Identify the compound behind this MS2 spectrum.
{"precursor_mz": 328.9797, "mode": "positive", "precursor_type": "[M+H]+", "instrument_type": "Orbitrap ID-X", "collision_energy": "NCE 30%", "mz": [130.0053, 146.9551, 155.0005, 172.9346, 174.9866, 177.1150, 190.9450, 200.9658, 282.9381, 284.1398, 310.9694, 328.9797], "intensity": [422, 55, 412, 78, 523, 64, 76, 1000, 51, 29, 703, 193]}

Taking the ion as [M+H]+, the neutral mass is 328.9797 - 1.0073 = 327.9724 Da.
The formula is C11H10BrClN4O (-0.7 ppm, RDBE 8).
Fragments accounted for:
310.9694 C11H9BrClN4+, loss of water (H2O)
282.9381 C9H5BrClN4+, loss of C2H6O
200.9658 C6H6BrN2O+, loss of C5H5ClN2
174.9866 C5H8BrN2+, loss of C6H3ClN2O
172.9346 C4H2BrN2O+, loss of C7H9ClN2
155.0005 C6H4ClN2O+, loss of C5H7BrN2
146.9551 C3H4BrN2+, loss of C8H7ClN2O
All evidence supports C11H10BrClN4O with the connectivity CCn1ncc(Br)c1C(=O)Nc1ccc(Cl)cn1.
